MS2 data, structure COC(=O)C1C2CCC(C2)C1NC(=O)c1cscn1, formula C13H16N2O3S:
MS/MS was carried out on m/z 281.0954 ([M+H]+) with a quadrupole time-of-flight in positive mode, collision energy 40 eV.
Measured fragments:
ions <- data.frame(mz = c(129.012, 121.065, 111.986, 93.070, 93.034, 91.054, 87.044, 77.039, 65.039),
  intensity = c(2, 100, 11, 10, 52, 5, 3, 4, 5),
  label = c("C4H5N2OS+", "C8H9O+", "C4H2NOS+", "C7H9+", "C6H5O+", "C7H7+", "C4H7O2+", "C6H5+", "C5H5+"))
